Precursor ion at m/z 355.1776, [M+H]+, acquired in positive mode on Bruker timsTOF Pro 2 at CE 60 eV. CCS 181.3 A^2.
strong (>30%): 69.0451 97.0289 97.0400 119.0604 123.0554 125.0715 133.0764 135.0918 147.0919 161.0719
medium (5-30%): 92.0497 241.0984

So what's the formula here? C19H22N4O3
Any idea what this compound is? 4-[(2R,3R)-2-(1-ethyl-1H-imidazol-2-yl)oxolane-3-carbonyl]-1-methyl-1,2,3,4-tetrahydroquinoxalin-2-one
SMILES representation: CCn1ccnc1C1OCCC1C(=O)N1CC(=O)N(C)c2ccccc21
